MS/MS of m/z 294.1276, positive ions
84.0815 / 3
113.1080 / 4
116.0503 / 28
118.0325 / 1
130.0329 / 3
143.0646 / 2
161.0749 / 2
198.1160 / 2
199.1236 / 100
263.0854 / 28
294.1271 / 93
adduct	[M+H]+
formula	C14H19N3O2S
precursor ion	C14H20N3O2S+
diagnostic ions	84.0815 = tetrahydropyridinium (piperidine type)
smiles	CNC1CCCN(S(=O)(=O)Cc2cccc(C#N)c2)C1
instrument	Bruker timsTOF Pro 2
collision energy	20 eV
ccs	169.9
